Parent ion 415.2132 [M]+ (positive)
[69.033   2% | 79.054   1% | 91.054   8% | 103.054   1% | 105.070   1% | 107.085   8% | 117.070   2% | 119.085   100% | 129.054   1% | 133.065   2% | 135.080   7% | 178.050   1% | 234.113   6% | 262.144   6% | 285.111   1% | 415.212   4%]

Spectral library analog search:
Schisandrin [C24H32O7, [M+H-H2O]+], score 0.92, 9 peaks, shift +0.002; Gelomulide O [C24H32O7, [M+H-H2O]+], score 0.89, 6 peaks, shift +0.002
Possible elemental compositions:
C18H39FNO2PS2 (-1.5 ppm), C13H34N7O4PS (+1.7 ppm), C27H29NO3 (-2.4 ppm), C20H34FN3OS2 (+2.4 ppm); 43 CHNOPSFCl formulas within 5 ppm
Neutral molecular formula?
C27H29NO3
Write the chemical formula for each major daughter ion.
262.144 C15H20NO3+; 234.113 C13H16NO3+; 135.080 C9H11O+; 119.085 C9H11+; 107.085 C8H11+; 91.054 C7H7+
Compound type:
Quinolines and derivatives / Phenylquinolines
Top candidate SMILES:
CCOC(=O)C1=C(C)NC2=C(C(=O)CC(C)(C)C2)C1c1ccc(-c2ccccc2)cc1
Proposed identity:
ITD-1
Instrument:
Orbitrap ID-X
Collision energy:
NCE 20/30/60 merged
